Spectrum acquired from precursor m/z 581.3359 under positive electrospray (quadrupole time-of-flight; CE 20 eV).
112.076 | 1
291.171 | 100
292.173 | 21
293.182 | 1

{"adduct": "[2M+H]+", "formula": "C16H22N2O3", "fragments": "291.171 C16H23N2O3+", "name": "rac-(3aR,5R,6aR)-N-{[2-(methoxymethyl)phenyl]methyl}-hexahydro-2H-furo[3,2-b]pyrrole-5-carboxamide", "smiles": "COCc1ccccc1CNC(=O)C1CC2OCCC2N1"}
